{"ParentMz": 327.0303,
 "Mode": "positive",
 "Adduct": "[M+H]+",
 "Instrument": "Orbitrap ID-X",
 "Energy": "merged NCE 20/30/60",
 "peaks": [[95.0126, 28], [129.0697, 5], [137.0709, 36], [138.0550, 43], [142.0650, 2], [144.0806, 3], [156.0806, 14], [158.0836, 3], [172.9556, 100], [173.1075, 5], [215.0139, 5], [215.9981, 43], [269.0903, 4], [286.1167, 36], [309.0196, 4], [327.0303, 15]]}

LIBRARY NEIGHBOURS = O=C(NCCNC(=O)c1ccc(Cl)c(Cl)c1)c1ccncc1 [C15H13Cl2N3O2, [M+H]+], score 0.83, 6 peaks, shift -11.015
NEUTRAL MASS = 326.0225
FORMULA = C14H12Cl2N2O3
FRAGMENTS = 309.0196 C14H11Cl2N2O2+, 215.9981 C9H8Cl2NO+, 215.0139 C9H9Cl2N2+, 172.9556 C7H3Cl2O+, 138.0550 C7H8NO2+, 137.0709 C7H9N2O+, 95.0126 C5H3O2+
SMILES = O=C(NCCNC(=O)c1ccc(Cl)cc1Cl)c1ccco1
